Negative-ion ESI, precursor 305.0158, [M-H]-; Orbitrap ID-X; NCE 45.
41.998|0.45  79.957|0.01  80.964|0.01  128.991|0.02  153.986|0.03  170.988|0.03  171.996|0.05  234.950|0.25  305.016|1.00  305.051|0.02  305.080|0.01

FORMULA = C11H12ClFN2O3S
DIAGNOSTIC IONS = 41.998 = cyanate
SMILES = O=C(NS(=O)(=O)N1CCCC1)c1ccc(F)c(Cl)c1
